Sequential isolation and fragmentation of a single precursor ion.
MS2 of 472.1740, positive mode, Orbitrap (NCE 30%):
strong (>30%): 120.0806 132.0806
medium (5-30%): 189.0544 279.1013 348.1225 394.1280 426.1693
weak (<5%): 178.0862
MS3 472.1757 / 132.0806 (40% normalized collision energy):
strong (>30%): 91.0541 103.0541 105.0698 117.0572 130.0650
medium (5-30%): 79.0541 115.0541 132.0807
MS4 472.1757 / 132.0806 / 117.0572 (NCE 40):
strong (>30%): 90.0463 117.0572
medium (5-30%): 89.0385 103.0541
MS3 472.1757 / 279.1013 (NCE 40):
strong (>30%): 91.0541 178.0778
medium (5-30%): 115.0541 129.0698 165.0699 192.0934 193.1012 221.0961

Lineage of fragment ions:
C28H26NO6+, minus C19H16O6 gives C9H10N+, minus CH3 gives C8H7N+
C28H26NO6+, minus C10H11NO3 gives C18H15O3+
- How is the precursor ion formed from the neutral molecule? [M+H]+
- What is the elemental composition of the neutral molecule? C28H25NO6
- Annotation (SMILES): c1ccc(CC(NC(=O)COc2ccc3c(C)c(Cc4ccccc4)c(=O)oc3c2)C(=O)O)cc1
